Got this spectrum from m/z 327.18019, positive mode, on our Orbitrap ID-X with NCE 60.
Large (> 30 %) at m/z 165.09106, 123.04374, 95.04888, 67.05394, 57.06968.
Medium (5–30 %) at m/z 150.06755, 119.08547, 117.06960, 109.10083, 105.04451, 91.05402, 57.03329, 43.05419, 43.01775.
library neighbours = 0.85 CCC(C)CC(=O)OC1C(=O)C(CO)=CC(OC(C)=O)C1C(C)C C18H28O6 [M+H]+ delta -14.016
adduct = [M+H]+
candidate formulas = C17H26O6 (-0.1 ppm), C15H26ClF3N2 (-2.3 ppm), C18H30OS2 (-2.7 ppm), C18H27FO2S (+4.1 ppm); 18 CHNOPSFCl formulas within 5 ppm
formula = C17H26O6
fragments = 165.09106 C10H13O2+; 123.04374 C7H7O2+; 95.04888 C6H7O+; 67.05394 C5H7+; 57.06968 C4H9+
diagnostic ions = 57.06968 = butyl cation
smiles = CC(=O)OC1C=C(CO)C(=O)C(OC(=O)CC(C)C)C1C(C)C
